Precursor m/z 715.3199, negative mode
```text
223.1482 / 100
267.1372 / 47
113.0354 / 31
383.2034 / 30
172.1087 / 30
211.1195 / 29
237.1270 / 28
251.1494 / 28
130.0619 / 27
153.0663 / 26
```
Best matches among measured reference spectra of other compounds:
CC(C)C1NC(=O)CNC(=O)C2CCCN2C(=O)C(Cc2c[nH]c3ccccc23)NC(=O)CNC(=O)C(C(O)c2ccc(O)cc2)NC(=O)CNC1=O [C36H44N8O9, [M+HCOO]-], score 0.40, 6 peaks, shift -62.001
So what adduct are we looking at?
[M-H]-
Suggest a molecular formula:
C36H44N8O8
Name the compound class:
Organic acids and derivatives > Carboxylic acids and derivatives > Amino acids, peptides, and analogues
Connectivity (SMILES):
CC(C)C1NC(=O)CNC(=O)C2CCCN2C(=O)C(Cc2c[nH]c3ccccc23)NC(=O)CNC(=O)C(Cc2ccc(O)cc2)NC(=O)CNC1=O
Structure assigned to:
Cyclo(glycyltryptophylprolylglycylvalylglycyltyrosyl)
Which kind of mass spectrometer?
Orbitrap ID-X
Energy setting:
stepped or merged NCE 20/30/60
